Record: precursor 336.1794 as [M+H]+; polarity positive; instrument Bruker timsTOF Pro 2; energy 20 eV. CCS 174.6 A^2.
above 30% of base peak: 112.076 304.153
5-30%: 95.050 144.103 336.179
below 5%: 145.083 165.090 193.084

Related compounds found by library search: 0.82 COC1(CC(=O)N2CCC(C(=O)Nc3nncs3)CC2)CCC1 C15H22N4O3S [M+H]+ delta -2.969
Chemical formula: C16H24F3NO3
Detected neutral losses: CH4O (methanol) to 304.153
Name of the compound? methyl 2-{2-[4-(trifluoromethyl)cyclohexyl]acetamido}cyclopentane-1-carboxylate
Connectivity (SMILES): COC(=O)C1CCCC1NC(=O)CC1CCC(C(F)(F)F)CC1
